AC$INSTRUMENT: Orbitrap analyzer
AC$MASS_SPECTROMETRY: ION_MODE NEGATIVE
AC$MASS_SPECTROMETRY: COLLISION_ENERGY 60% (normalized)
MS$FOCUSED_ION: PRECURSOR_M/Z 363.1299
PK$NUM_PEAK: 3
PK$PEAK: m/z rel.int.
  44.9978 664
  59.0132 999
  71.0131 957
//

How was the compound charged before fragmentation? [M-H]-. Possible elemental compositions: C11H20F4N4O5 (+0.5 ppm), C15H24O10 (+0.6 ppm), C12H25FO11 (-2.5 ppm); 47 CHNOPSFCl formulas within 5 ppm. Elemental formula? C15H24O10. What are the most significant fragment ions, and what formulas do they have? 59.0132 C2H3O2-, 44.9978 CHO2-. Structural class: Organic oxygen compounds / Organooxygen compounds. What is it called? Dihydrocatalpol. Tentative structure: OCC1OC(OC2OCCC3C(O)C4OC4(CO)C23)C(O)C(O)C1O.
